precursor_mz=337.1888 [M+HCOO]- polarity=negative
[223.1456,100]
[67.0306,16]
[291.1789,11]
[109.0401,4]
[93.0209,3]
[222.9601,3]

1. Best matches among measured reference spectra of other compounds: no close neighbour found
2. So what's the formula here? C15H24N4O2
3. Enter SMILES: O=C(CCn1cccn1)NC1CCCC1N1CCC(O)C1
4. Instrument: Bruker timsTOF Pro 2
5. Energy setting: stepped 20/40/60 eV
6. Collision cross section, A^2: 179.3
